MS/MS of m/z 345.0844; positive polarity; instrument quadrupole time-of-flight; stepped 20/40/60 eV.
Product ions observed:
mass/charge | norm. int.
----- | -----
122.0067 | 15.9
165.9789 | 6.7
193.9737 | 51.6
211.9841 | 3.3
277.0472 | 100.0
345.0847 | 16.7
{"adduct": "[M+H]+", "neutral_mass": "344.0766", "precursor_ion": "C16H17N4OS2+", "fragments": "277.0472 C13H13N2OS2+; 193.9737 C8H4NOS2+; 165.9789 C7H4NS2+", "formula": "C16H16N4OS2", "rdbe": "11", "groups": "amide, pyrrolidine, thiophene, pyrazole, thiazole", "smiles": "O=C(c1csc(-c2cccs2)n1)N1CCCC1Cn1cccn1", "name": "4-{2-[(1H-pyrazol-1-yl)methyl]pyrrolidine-1-carbonyl}-2-(thiophen-2-yl)-1,3-thiazole"}
